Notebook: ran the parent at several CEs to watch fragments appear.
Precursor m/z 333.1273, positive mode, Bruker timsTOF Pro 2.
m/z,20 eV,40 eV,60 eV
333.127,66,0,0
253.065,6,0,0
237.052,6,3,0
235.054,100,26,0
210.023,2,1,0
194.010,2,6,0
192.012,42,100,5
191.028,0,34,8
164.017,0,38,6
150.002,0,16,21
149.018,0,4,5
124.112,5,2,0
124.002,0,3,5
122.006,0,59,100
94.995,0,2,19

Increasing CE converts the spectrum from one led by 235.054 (C11H11N2O2S+) to one led by 122.006 (C6H4NS+).
1. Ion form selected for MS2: [M+H]+
2. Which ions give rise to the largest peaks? 235.054 C11H11N2O2S+; 192.012 C9H6NO2S+; 191.028 C9H7N2OS+; 164.017 C8H6NOS+; 150.002 C7H4NOS+; 122.006 C6H4NS+
3. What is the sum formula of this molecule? C17H20N2O3S
4. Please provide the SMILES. Cc1oc(-c2cccs2)nc1C(=O)N1CCOC2CCCCC21
